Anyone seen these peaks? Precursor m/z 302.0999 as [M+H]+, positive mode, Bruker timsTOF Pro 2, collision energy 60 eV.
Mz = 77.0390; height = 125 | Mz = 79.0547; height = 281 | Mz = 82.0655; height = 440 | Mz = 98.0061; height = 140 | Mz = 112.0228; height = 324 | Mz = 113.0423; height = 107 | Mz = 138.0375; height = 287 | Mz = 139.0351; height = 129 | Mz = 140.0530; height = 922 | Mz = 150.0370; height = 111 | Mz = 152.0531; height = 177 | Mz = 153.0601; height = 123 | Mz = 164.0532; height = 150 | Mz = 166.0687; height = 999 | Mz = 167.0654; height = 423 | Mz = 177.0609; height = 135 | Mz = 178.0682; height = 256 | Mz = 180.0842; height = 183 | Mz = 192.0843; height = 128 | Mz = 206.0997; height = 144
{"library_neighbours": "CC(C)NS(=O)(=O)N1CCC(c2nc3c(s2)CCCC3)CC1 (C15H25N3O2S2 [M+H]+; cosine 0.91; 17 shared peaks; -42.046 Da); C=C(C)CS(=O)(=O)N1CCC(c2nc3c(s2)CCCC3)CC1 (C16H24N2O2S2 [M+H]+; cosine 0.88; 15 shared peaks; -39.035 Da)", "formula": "C12H19N3O2S2", "precursor_ion": "C12H20N3O2S2+", "fragments": "166.0687 C9H12NS+, 140.0530 C7H10NS+, 138.0375 C7H8NS+, 112.0228 C5H6NS+, 82.0655 C5H8N+", "rdbe": "5", "smiles": "NS(=O)(=O)N1CCC(c2nc3c(s2)CCCC3)CC1", "name": "4-(4,5,6,7-tetrahydro-1,3-benzothiazol-2-yl)piperidine-1-sulfonamide"}
